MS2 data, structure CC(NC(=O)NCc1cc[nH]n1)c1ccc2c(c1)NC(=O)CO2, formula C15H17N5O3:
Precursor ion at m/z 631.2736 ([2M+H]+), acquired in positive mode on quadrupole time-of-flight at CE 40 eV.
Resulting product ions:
81.0453 138
98.0714 529
141.0781 321
176.0715 999
177.0796 24
Ion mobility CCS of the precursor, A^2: 219.8
